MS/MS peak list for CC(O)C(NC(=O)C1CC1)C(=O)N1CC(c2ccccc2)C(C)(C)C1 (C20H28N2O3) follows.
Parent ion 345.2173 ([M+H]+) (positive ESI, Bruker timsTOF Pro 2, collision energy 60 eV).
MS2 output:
# large [over 30%]
91.054	69.033	117.070	74.060
# medium [5 to 30%]
176.144	120.081	103.054	115.054	72.081	105.069
# small [up to 5%]
131.086	77.039	129.072	142.079	124.076	132.082	142.088
Ion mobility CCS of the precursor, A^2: 186.9
